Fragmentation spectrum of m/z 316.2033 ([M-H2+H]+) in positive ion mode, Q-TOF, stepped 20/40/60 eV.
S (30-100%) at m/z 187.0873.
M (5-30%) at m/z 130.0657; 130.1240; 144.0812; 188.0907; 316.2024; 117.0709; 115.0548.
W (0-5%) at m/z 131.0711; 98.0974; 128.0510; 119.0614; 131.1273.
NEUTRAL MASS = 317.2103
CANDIDATE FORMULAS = C17H32ClNO2 (-1.5 ppm), C18H27N3O2 (+4.2 ppm), C8H25F2N9O2 (+5.5 ppm), C23H27N (-8.4 ppm); 13 CHNOPSFCl formulas within 10 ppm
FORMULA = C18H27N3O2
FRAGMENTS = 187.0873 C11H11N2O+, 130.1240 C7H16NO+, 130.0657 C9H8N+
GROUPS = methoxy, secondary amine, urea, benzene ring, piperidine
SMILES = C1NC(CNC(=O)N2CCC(C)(OC)CC2)Cc2ccccc21
